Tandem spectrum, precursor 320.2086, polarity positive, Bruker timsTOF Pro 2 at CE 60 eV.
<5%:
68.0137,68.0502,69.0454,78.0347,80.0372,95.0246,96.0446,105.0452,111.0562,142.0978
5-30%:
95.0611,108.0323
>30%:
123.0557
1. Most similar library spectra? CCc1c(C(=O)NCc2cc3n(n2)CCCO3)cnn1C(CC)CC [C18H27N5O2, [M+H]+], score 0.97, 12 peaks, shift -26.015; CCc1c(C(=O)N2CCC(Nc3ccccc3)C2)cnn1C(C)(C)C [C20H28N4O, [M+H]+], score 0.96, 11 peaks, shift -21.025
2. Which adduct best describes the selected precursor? [M+H]+
3. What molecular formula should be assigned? C16H25N5O2
4. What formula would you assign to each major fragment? 123.0557 C6H7N2O+, 95.0611 C5H7N2+, 68.0502 C4H6N+
5. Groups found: amide, urea, piperazine, pyrazole
6. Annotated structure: CCc1c(C(=O)N2CCN3C(=O)NCC3C2)cnn1CC(C)C
7. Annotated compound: 7-[5-ethyl-1-(2-methylpropyl)-1H-pyrazole-4-carbonyl]-octahydroimidazo[1,5-a]pyrazin-3-one
